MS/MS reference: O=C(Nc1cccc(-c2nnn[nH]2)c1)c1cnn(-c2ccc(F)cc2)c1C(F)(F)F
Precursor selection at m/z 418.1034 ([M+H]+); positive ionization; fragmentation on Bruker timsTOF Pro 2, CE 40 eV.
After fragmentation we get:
257.034:100[C11H5F4N2O+] 237.027:27[C11H4F3N2O+] 330.080:24 90.034:20 117.045:19 358.061:19 350.086:15 190.029:15 375.087:15 218.029:10 315.069:9 208.032:7 214.041:7 302.084:7 275.074:6 355.080:6 288.057:6 231.055:5 261.071:5 229.039:5
Collision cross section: 202.2
